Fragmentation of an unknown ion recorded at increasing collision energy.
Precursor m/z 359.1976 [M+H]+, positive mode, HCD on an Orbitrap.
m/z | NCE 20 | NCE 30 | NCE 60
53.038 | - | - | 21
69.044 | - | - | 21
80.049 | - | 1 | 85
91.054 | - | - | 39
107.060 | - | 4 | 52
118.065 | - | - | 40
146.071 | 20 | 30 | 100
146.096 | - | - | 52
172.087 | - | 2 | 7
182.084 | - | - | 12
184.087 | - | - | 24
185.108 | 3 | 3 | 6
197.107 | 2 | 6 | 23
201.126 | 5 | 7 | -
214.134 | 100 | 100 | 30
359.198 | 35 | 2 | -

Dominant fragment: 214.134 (C13H16N3+) at low energy, 146.071 (C8H8N3+) at high energy.
1. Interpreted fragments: 214.134 C13H16N3+, 197.107 C13H13N2+, 184.087 C11H10N3+, 182.084 C12H10N2+, 146.071 C8H8N3+, 107.060 C6H7N2+, 91.054 C7H7+, 80.049 C5H6N+
2. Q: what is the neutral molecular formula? C21H22N6
3. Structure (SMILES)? CCc1c(NCc2ncnn2-c2ccccc2)cnn1-c1ccccc1C
